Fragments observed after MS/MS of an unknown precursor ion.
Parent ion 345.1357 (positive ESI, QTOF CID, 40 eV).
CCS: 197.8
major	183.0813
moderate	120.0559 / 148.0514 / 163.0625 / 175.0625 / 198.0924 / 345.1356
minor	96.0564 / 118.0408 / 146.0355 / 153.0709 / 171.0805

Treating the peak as [M+H]+ leaves a neutral of 345.1357 - 1.0073 = 344.1284 Da.
10 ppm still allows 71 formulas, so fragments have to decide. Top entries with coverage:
C17H17FN4O3 -0.1 ppm, 100%
C13H16N10S +1.2 ppm, 100%
C18H21N2O3P -1.6 ppm, 100%
C20H16N4O2 +3.2 ppm, 100%
No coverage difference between C20H16N4O2 and C13H16N10S was observed; formula = C20H16N4O2 (+3.2 ppm, RDBE 15).
Going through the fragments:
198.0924 C13H12NO+, loss of C7H5N3O
183.0813 C13H11O+, loss of C7H6N4O
175.0625 C8H7N4O+, loss of C12H10O
163.0625 C7H7N4O+, loss of C13H10O
153.0709 C12H9+, loss of C8H8N4O2
148.0514 C7H6N3O+, loss of C13H11NO
120.0559 C6H6N3+, loss of C14H11NO2
118.0408 C6H4N3+, loss of C14H13NO2
Structural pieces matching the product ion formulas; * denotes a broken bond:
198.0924 *NCc1ccc(-c2ccc(O)cc2)cc1
183.0813 *Cc1ccc(-c2ccc(O)cc2)cc1
175.0625 *CNC(=O)c1ccc2nncn2c1
163.0625 *NC(=O)c1ccc2nncn2c1
Formula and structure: C20H16N4O2; O=C(NCc1ccc(-c2ccc(O)cc2)cc1)c1ccc2nncn2c1
